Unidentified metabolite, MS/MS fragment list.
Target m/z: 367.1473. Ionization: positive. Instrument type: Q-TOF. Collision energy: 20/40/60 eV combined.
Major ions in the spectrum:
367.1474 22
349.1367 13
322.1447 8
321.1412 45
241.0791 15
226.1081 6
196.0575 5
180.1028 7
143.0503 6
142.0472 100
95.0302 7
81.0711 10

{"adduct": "[M+H]+", "formula": "C18H20F2N2O4", "smiles": "c1(N2CC(C(=O)NC3CCC(C(=O)O)CC3)CC2=O)ccc(F)cc1F"}
